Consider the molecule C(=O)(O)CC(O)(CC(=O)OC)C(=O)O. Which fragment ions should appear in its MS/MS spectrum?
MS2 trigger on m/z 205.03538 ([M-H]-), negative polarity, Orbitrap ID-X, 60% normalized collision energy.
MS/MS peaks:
41.00294	999	C2HO-
43.01859	93	C2H3O-
57.03421	268	C3H5O-
58.00563	55	C2H2O2-
67.01856	841	C4H3O-
73.02915	225	C3H5O2-
87.00843	879	C3H3O3-
111.00846	818	C5H3O3-
